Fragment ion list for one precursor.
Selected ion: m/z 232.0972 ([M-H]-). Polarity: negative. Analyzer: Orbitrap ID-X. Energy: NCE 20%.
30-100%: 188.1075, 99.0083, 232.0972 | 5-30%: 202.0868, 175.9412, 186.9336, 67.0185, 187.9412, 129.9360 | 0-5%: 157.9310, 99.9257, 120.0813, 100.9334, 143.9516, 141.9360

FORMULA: C13H15NO3
SMILES: Cc1cccc(N2CC(C(=O)O)CC2=O)c1C
